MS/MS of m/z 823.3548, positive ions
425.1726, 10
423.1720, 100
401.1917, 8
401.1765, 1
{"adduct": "[2M+Na]+", "formula": "C22H28N2O3S", "instrument": "Bruker timsTOF Pro 2", "collision_energy": "40 eV", "ccs": "290.1"}
